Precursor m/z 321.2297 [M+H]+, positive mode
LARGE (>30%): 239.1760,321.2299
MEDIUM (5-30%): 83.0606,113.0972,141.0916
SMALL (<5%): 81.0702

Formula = C17H28N4O2
Smiles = COCCC1(C(=O)N2CCN(C)C(c3nccn3C)C2)CCC1
Instrument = Bruker timsTOF Pro 2
Collision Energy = 20 eV
